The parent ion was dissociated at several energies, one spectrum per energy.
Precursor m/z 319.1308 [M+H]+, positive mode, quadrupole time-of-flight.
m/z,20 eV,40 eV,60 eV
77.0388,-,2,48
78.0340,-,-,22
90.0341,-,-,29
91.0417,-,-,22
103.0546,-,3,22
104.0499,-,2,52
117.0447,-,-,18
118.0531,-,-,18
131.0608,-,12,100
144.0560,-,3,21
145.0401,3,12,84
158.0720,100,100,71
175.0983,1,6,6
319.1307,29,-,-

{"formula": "C17H14N6O", "smiles": "O=C(NCc1ccc(-n2cccn2)nc1)c1n[nH]c2ccccc12"}
